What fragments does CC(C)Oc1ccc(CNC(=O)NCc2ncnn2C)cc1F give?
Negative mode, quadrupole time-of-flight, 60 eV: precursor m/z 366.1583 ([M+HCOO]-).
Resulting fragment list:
164.016 15% = C8H3FNO2-,
153.074 2% = C9H10FO-,
138.037 27% = C7H5FNO-,
137.041 4% = C8H6FO-,
136.020 100% = C7H3FNO-,
133.063 2%,
110.018 8%,
82.042 6% = C3H4N3-
